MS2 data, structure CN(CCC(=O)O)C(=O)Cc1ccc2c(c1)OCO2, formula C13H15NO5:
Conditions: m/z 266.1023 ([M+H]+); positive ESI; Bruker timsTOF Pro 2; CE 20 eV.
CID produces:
strong (>30%): 135.044 [C8H7O2+] 104.071 [C4H10NO2+]
medium (5-30%): 266.103 [C13H16NO5+] 248.091 [C13H14NO4+] 206.082 [C11H12NO3+] 86.060 [C4H8NO+]
CCS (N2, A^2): 157.8
